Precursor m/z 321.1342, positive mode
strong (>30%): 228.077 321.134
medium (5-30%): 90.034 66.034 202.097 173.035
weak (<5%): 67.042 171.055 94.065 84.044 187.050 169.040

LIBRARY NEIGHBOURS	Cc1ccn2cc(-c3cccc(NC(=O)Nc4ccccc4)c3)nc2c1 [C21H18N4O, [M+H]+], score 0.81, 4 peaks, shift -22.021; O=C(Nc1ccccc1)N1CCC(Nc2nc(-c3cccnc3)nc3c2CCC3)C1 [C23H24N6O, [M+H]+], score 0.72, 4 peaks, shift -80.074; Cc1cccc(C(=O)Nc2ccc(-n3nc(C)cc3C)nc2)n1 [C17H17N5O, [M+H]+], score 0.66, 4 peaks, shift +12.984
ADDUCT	[M+H]+
CANDIDATE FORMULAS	C18H16N4O2 (-1.3 ppm), C17H20O6 (+2.9 ppm), C12H22Cl2N6 (-4.3 ppm); 26 CHNOPSFCl formulas within 5 ppm
FORMULA	C18H16N4O2
FRAGMENTS	228.077 C12H10N3O2+; 202.097 C11H12N3O+; 90.034 C6H4N+
SMILES	c1ccc(NC(=O)Nc2ccccc2)cc1-c1ccc(=O)n(C)n1
INSTRUMENT	Orbitrap ID-X, MSn scans merged into one pseudo-MS2
COLLISION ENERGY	stepped or merged NCE 20/40/45/60
